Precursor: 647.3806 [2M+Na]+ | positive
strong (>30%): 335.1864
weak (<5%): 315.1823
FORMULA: C15H25FN4O2
INSTRUMENT: Bruker timsTOF Pro 2
COLLISION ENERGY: stepped 20/40/60 eV
CCS: 245.8
